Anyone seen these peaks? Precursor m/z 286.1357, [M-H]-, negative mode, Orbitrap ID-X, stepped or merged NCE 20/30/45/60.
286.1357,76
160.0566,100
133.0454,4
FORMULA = C16H18FN3O
FRAGMENTS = 160.0566 C10H7FN-
SMILES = NC(CNC(=O)c1c[nH]cc1-c1ccc(F)cc1)C1CC1
